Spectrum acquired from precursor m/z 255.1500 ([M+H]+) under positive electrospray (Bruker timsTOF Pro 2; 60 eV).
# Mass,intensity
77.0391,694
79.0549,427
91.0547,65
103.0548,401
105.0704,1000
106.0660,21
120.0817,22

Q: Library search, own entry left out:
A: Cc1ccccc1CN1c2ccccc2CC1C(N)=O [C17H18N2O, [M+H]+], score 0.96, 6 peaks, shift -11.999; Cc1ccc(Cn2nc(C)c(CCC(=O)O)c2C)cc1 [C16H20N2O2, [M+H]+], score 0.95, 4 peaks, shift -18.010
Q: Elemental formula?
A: C16H18N2O
Q: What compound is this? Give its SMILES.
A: Cc1cccc(CNc2ccc(C(N)=O)c(C)c2)c1
